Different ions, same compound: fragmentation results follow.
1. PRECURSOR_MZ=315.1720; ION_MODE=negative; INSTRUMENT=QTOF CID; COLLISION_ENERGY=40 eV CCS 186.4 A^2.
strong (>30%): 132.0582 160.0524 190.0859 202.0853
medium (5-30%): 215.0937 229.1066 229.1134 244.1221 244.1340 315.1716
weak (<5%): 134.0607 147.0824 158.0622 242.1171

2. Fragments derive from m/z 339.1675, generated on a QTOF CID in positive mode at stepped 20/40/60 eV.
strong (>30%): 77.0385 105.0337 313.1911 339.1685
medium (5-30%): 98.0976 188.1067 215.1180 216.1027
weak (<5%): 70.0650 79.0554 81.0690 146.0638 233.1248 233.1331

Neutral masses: 316.1793 from 315.1720 as [M-H]-, 316.1783 from 339.1675 as [M+Na]+.
Formula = C18H24N2O3
Fragments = from the [M+Na]+ precursor, 216.1027 C13H14NO2+, 188.1067 C12H14NO+, 105.0337 C7H5O+, 98.0976 C6H12N+, 77.0385 C6H5+
Smiles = COc1ccc(C(=O)NC2CCC(=O)NC2(C)C)cc1C1CC1
